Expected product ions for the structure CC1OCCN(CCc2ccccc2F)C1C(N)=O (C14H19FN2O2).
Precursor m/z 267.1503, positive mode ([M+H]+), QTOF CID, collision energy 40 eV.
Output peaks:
77.0388 79
98.0603 25
100.0757 20
103.0545 503
123.0607 999
192.1189 41
222.1294 257
